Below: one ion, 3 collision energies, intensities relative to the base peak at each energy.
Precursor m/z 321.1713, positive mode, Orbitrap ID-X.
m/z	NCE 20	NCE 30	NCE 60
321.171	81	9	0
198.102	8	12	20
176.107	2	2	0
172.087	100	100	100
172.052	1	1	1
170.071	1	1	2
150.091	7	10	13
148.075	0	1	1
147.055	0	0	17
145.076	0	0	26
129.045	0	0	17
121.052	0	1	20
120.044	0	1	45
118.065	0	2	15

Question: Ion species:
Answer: [M+H]+
Question: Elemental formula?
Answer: C19H20N4O
Question: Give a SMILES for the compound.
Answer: COc1ccccc1N1CCN(c2cnc3ccccc3n2)CC1
